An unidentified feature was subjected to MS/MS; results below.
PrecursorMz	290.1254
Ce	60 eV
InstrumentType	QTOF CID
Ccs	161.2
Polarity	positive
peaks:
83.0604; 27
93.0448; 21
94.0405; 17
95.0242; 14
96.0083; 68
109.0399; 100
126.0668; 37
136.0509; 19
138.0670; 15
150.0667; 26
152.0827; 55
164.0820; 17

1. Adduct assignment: [M+H]+
2. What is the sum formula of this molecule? C13H15N5O3
3. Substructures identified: amide; methoxy; piperazine; pyrimidine
4. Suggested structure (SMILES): COc1ccnc(N2CCN(C(=O)c3ccon3)CC2)n1
